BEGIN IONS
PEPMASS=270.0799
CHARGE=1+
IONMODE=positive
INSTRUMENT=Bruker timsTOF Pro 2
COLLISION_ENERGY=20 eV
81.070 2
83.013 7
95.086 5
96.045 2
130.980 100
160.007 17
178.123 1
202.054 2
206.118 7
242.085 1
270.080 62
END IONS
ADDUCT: [M+H-H2O]+
PRECURSOR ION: C12H16NO4S+
FORMULA: C12H17NO5S
SMILES: O=C(O)C1CCCCC1CNS(=O)(=O)c1ccco1
